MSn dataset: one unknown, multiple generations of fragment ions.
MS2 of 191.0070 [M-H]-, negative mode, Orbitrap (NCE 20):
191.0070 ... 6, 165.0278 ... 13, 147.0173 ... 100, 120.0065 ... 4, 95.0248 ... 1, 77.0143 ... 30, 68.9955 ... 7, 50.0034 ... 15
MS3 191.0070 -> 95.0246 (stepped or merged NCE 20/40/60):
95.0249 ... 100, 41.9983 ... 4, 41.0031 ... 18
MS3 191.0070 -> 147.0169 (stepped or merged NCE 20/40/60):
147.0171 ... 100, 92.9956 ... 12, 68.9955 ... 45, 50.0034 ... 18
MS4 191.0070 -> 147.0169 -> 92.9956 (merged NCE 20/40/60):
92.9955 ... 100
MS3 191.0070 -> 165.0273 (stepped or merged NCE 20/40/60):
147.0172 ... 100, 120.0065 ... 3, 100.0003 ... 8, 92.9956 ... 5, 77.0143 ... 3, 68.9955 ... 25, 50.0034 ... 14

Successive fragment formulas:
C6H2F3N2O2- -(CO2)-> C5H2F3N2- -(C2H2N2)-> C3F3-
What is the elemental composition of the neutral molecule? C6H3F3N2O2. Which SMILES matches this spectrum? O=C(O)c1nccc(C(F)(F)F)n1. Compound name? 4-(trifluoromethyl)pyrimidine-2-carboxylic acid.
